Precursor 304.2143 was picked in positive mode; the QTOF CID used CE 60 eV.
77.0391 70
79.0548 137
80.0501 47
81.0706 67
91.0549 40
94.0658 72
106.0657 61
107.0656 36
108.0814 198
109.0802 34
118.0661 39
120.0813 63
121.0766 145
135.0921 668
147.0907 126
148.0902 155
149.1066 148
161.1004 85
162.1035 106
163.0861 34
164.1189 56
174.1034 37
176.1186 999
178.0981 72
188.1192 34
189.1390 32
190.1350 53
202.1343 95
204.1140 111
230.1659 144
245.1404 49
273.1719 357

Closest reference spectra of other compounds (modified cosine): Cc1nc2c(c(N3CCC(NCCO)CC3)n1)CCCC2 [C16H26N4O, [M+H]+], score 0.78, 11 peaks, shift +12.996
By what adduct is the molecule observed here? [M+H]+
MolecularFormula: C16H25N5O
Determine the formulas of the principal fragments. 273.1719 C15H21N4O+, 176.1186 C10H14N3+, 149.1066 C9H13N2+, 135.0921 C8H11N2+, 121.0766 C7H9N2+
Write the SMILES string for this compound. CNC(=O)NC1CCN(c2nc(C)nc3c2CCCC3)CC1
